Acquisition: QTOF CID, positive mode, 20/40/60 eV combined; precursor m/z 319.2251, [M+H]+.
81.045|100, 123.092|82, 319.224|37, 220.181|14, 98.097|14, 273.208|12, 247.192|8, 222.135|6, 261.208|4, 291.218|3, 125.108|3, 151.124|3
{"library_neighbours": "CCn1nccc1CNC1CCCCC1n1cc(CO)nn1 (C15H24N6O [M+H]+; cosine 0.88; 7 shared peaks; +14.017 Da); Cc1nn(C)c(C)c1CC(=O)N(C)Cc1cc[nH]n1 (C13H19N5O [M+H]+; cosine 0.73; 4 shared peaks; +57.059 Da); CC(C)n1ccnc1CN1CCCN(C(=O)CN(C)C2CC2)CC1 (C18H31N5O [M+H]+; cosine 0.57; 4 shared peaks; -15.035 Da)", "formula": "C16H26N6O", "precursor_ion": "C16H27N6O+", "fragments": "220.181 C13H22N3+, 123.092 C7H11N2+, 98.097 C6H12N+, 81.045 C4H5N2+", "rdbe": "7", "smiles": "CC(C)n1ccc(CNC2CCCCC2n2cc(CO)nn2)n1"}
